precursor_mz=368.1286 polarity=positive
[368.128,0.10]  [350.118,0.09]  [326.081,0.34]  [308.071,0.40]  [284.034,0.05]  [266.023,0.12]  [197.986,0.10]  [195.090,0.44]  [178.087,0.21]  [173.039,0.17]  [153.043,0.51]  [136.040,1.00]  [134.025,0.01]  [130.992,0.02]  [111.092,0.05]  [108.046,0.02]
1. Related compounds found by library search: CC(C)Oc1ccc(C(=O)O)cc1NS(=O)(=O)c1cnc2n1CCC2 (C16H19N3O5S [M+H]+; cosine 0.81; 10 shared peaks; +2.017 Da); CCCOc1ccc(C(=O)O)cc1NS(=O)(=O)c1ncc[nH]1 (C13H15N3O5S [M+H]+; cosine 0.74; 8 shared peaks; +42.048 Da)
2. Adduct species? [M+H]+
3. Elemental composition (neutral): C16H21N3O5S
4. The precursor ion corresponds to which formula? C16H22N3O5S+
5. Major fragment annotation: 326.081 C13H16N3O5S+; 308.071 C13H14N3O4S+; 266.023 C10H8N3O4S+; 178.087 C10H12NO2+; 136.040 C7H6NO2+
6. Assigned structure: CC(C)Oc1ccc(C(=O)O)cc1NS(=O)(=O)c1cnn(C(C)C)c1
7. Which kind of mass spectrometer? Bruker timsTOF Pro 2
8. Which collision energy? 20 eV
9. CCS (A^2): 187.6
